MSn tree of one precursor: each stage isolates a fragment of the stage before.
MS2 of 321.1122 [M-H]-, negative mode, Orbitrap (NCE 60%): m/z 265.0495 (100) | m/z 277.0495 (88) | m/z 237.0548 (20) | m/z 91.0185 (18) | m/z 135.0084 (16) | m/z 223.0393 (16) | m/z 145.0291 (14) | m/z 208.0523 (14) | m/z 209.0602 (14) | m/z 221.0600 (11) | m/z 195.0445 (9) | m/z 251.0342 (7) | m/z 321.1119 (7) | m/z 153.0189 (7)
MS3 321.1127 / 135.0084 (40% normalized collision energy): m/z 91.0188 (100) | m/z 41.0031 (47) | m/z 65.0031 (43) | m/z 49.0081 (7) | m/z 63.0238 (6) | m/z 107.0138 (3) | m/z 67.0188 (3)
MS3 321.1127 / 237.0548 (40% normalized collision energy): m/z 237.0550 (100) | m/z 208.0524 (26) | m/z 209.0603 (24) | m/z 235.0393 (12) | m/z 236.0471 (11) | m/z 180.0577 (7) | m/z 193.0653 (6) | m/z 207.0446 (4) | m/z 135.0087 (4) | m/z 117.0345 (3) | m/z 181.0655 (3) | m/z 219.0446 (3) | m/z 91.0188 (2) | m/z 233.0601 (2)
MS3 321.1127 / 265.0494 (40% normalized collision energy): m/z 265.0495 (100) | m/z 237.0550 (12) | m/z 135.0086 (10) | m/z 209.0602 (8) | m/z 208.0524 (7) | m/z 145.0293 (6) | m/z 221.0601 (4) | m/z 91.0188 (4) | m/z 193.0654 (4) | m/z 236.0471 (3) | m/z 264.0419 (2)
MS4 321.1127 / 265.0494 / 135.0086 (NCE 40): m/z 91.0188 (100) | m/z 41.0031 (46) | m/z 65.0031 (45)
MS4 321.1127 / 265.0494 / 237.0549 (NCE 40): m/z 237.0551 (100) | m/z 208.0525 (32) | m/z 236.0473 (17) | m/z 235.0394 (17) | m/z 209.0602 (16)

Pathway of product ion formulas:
C20H17O4-, minus C5H8O gives C15H9O3-
C20H17O4-, minus C4H8 gives C16H9O4-, minus CO gives C15H9O3-
1. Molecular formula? C20H18O4
2. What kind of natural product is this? Shikimates and Phenylpropanoids > Isoflavonoids
3. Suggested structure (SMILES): CC(C)=CCc1cc(-c2coc3cc(O)ccc3c2=O)ccc1O
4. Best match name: Neobavaisoflavone
